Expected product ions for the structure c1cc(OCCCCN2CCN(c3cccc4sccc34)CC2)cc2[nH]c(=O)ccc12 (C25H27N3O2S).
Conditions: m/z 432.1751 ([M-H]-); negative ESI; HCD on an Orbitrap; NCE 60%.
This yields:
Large: 131.0372 159.0321
Medium: 160.0399
